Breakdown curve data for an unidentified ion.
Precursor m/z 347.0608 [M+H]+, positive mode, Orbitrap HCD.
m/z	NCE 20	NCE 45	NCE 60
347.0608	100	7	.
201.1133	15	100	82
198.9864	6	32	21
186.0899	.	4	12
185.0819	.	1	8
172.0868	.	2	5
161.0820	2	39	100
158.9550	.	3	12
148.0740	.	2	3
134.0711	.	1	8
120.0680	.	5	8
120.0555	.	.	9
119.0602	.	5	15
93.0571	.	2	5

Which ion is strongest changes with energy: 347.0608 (C14H16BrN6+) at the low end, 161.0820 (C8H9N4+) at the high end.
formula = C14H15BrN6
smiles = Cn1c(N2CC(Cn3cc(Br)cn3)C2)nc2cccnc21
